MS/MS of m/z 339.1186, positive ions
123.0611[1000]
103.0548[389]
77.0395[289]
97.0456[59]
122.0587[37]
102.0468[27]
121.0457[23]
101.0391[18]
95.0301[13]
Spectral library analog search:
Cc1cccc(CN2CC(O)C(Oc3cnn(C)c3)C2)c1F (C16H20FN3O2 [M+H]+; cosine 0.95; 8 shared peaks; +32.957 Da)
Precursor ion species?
[M+H]+
Identify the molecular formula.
C16H19FN2O3S
Give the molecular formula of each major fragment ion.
123.0611 C8H8F+; 122.0587 C7H8NO+; 97.0456 C6H6F+
What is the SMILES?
COc1cccc(CN(C)S(=O)(=O)Cc2ccc(C)cc2F)n1
Instrument:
Bruker timsTOF Pro 2
Energy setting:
60 eV
Collision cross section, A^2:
173.6
